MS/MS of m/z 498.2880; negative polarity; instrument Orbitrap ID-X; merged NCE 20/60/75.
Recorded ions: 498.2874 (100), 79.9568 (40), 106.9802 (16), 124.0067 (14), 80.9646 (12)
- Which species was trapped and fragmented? [M-H]-
- Neutral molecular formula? C26H45NO6S
- Class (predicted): Bile acids, alcohols and derivatives
- What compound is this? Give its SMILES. S(=O)(=O)(O)CCNC(=O)CCC(C)C1CCC2C3C(O)CC4CC(O)CCC4(C)C3CCC12C
